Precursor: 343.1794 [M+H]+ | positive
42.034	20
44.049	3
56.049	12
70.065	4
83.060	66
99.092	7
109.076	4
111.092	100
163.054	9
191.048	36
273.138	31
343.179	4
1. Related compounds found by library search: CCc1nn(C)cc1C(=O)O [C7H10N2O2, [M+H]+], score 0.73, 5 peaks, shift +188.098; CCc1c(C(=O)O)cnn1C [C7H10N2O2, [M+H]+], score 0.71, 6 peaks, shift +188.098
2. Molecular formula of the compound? C15H26N4O3S
3. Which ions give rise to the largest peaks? 273.138 C11H21N4O2S+; 191.048 C6H11N2O3S+; 111.092 C6H11N2+; 83.060 C4H7N2+; 42.034 C2H4N+
4. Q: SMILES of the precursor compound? CCn1cc(S(=O)(=O)N2CCCN(C(=O)C(C)C)CC2)nc1C
5. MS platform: Orbitrap ID-X, MSn scans merged into one pseudo-MS2
6. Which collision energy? NCE 20/30/40/60 merged
